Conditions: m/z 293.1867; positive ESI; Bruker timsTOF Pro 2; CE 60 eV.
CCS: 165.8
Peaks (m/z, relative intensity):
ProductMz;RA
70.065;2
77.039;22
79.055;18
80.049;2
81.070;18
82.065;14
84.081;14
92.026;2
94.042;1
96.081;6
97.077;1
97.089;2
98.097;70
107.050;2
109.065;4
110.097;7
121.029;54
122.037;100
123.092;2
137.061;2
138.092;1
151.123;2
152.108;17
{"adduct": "[M+H]+", "neutral_mass": "292.1787", "precursor_ion": "C16H25N2O3+", "fragments": "122.037 C7H6O2+; 121.029 C7H5O2+; 98.097 C6H12N+", "diagnostic_ions": "84.081 = tetrahydropyridinium (piperidine type), 77.039 = phenyl", "formula": "C16H24N2O3", "rdbe": "6", "groups": "amide, methoxy, primary amine, benzene ring, piperidine", "smiles": "COc1ccccc1OCCC(=O)N1CCCCC1CN"}
